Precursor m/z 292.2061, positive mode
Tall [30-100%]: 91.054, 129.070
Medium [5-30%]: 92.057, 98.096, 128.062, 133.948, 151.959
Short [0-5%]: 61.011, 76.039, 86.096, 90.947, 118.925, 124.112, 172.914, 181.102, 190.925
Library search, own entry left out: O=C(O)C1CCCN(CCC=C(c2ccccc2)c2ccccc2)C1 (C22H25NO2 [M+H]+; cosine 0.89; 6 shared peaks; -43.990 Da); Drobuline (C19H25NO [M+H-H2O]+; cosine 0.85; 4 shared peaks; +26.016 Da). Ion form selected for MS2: [M+H-H2O]+. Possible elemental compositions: C21H27NO (+0.4 ppm), C13H29ClFN5 (-0.5 ppm), C18H28FNO2 (-3.3 ppm), C16H27F4N (+4.6 ppm); 6 CHNOPSFCl formulas within 5 ppm. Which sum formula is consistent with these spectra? C21H27NO. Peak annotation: 129.070 C10H9+; 98.096 C6H12N+; 91.054 C7H7+. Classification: Benzene and substituted derivatives / Diphenylmethanes. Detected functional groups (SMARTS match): alcohol, tertiary amine, benzene ring, piperidine. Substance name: Diphenidol. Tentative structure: OC(CCCN1CCCCC1)(c1ccccc1)c1ccccc1. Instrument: Orbitrap ID-X. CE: NCE 45%.
